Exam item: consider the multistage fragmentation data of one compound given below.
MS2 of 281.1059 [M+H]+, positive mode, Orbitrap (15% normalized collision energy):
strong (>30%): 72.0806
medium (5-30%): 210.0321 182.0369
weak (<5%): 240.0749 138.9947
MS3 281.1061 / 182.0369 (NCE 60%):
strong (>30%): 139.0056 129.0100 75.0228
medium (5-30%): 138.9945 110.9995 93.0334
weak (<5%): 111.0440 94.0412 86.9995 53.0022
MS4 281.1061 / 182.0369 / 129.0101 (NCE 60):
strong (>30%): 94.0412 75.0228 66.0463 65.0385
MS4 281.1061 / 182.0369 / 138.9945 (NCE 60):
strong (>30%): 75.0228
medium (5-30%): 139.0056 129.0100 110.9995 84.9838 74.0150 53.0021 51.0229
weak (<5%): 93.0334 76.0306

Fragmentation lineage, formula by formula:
C14H18ClN2O2+, minus C5H9NO gives C9H9ClNO+, minus C3H3N gives C6H6ClO+
C14H18ClN2O2+, minus C5H9NO gives C9H9ClNO+, minus C2H5N gives C7H4ClO+
formula	C14H17ClN2O2
smiles	CC(NC(=O)c1ccc(Cl)cc1)C(=O)N1CCCC1
